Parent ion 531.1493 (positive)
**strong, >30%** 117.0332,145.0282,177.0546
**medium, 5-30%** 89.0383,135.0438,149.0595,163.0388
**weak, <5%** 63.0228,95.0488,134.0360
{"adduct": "[M+H]+", "formula": "C26H26O12", "fragments": "177.0546 C10H9O3+, 145.0282 C9H5O2+, 117.0332 C8H5O+", "class": "Organic oxygen compounds > Organooxygen compounds", "np_class": "Shikimates and Phenylpropanoids / Phenylpropanoids (C6-C3)", "smiles": "COc1cc(C=CC(=O)OC2CC(O)(C(=O)O)CC(O)C2OC(=O)C=Cc2ccc(O)c(O)c2)ccc1O", "name": "4-Caffeoyl-5-feruloylquinic acid", "reported_from": "Coffea canephora", "instrument": "Orbitrap ID-X", "collision_energy": "NCE 60%"}
